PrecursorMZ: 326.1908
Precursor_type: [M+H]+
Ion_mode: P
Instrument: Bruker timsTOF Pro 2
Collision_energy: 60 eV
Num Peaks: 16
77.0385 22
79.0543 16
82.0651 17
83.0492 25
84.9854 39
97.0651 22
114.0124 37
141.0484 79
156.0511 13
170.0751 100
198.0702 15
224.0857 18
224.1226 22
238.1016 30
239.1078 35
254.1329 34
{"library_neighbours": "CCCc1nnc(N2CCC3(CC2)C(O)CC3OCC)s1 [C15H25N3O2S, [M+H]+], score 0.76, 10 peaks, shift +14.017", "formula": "C16H27N3O2S", "smiles": "CCOC1CC(O)C12CCN(c1nnc(C(C)(C)C)s1)CC2"}
